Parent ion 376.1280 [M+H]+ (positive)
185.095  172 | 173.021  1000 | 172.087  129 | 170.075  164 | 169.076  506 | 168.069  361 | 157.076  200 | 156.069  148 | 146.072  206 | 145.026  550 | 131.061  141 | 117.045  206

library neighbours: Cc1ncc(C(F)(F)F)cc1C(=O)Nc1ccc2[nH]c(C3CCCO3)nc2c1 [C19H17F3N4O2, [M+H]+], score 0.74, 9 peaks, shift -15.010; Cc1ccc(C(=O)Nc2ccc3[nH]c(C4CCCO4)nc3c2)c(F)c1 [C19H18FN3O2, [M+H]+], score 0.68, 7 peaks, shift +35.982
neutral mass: 375.1195
formula: C19H16F3N3O2
name: N-[2-(oxolan-2-yl)-1H-1,3-benzodiazol-5-yl]-2-(trifluoromethyl)benzamide
smiles: n1c(C2CCCO2)[nH]c2ccc(NC(=O)c3ccccc3C(F)(F)F)cc12
instrument: Bruker timsTOF Pro 2
collision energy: 60 eV
ccs: 190.6
